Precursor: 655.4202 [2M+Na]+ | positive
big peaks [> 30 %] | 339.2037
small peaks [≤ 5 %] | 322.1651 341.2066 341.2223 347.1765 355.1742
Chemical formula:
C19H28N2O2
Instrument:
Bruker timsTOF Pro 2
CE:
20 eV
Collision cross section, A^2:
276.1
